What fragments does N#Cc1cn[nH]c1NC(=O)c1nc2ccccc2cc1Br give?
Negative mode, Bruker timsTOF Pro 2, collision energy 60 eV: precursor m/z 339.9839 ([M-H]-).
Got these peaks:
```
    78.9190=13 "Br-"
    90.0103=43 "C4N3-"
    133.0164=100 "C5HN4O-"
```
CCS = 169.8
